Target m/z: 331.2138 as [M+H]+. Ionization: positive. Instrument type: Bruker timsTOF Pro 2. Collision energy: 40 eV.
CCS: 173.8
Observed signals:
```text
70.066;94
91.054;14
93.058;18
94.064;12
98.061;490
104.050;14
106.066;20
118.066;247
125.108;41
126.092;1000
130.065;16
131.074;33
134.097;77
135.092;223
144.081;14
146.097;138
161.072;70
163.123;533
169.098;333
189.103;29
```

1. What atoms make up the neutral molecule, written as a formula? C18H26N4O2
2. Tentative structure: O=C1CCCN1CCCNC(=O)N1CCC(Nc2ccccc2)C1
